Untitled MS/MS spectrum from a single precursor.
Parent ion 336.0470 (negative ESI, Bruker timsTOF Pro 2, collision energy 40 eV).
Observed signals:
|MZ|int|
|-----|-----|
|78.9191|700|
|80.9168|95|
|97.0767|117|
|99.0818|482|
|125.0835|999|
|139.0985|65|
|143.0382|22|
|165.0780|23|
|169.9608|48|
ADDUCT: [M-H]-
FORMULA: C13H16BrN5O
NAME: N-(4-bromophenyl)-2-(5-tert-butyl-1H-1,2,3,4-tetrazol-1-yl)acetamide
SMILES: CC(C)(C)c1nnnn1CC(=O)Nc1ccc(Br)cc1
